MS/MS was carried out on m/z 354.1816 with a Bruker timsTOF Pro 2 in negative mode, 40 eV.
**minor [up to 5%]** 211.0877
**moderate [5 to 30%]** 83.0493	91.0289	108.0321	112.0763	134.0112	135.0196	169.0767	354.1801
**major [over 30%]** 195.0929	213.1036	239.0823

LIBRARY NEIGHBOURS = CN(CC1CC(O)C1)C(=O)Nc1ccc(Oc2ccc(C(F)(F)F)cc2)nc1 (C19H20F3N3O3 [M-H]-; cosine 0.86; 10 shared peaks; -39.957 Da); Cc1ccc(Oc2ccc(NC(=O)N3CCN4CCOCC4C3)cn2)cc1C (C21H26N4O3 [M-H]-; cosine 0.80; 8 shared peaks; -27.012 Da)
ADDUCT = [M-H]-
FORMULA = C20H25N3O3
FRAGMENTS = 239.0823 C14H11N2O2-; 213.1036 C13H13N2O-; 195.0929 C13H11N2-; 112.0763 C6H10NO-; 108.0321 C5H4N2O-
GROUPS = alcohol; urea; benzene ring; pyridine; piperidine
SMILES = Cc1ccc(Oc2ccc(NC(=O)N3CCC(O)C(C)C3)cn2)cc1C
